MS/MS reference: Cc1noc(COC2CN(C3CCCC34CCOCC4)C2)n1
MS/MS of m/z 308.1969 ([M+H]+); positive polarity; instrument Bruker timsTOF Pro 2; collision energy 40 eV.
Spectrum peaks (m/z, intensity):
mz: 67.055 | int: 18 | ion: C5H7+
mz: 77.039 | int: 18 | ion: C6H5+
mz: 79.055 | int: 23 | ion: C6H7+
mz: 91.054 | int: 17 | ion: C7H7+
mz: 93.070 | int: 51 | ion: C7H9+
mz: 95.086 | int: 100 | ion: C7H11+
mz: 109.102 | int: 11 | ion: C8H13+
mz: 121.101 | int: 9 | ion: C9H13+
mz: 137.097 | int: 14 | ion: C9H13O+
mz: 168.139 | int: 44 | ion: C10H18NO+
mz: 170.093 | int: 16 | ion: C7H12N3O2+
mz: 194.154 | int: 26 | ion: C12H20NO+
Ion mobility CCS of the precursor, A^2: 171.6
